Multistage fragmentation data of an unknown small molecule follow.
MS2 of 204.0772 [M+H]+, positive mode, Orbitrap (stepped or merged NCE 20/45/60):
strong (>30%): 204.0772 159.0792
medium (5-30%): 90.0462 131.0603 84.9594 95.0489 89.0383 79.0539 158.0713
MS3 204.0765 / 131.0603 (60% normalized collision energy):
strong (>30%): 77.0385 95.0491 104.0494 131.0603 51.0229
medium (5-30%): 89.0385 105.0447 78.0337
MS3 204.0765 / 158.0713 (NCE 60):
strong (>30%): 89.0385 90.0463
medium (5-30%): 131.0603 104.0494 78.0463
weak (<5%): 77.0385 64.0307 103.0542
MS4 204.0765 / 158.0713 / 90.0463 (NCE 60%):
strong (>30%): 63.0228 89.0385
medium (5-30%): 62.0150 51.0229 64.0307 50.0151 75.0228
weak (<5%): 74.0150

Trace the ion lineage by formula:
C10H10N3O2+, minus CH2O2 gives C9H8N3+, minus C2H2N3 gives C7H6+
From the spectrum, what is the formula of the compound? C10H9N3O2. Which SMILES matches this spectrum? O=C(O)Cc1ccc(-n2cnnc2)cc1.
